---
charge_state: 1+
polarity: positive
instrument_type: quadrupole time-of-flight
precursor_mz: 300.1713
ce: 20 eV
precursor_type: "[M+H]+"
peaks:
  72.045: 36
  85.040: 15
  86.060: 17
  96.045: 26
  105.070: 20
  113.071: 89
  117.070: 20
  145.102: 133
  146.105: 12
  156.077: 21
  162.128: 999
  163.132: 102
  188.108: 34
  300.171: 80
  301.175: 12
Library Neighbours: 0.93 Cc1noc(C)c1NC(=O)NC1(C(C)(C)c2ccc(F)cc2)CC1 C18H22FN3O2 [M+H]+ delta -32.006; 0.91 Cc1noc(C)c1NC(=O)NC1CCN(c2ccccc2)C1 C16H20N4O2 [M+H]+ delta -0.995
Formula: C17H21N3O2
Fragments: 188.108 C12H14NO+, 162.128 C11H16N+, 145.102 C11H13+, 113.071 C5H9N2O+
Name: 1-(3,5-dimethyl-1,2-oxazol-4-yl)-3-{[1-(2-methylphenyl)cyclopropyl]methyl}urea
Smiles: Cc1ccccc1C1(CNC(=O)Nc2c(C)noc2C)CC1
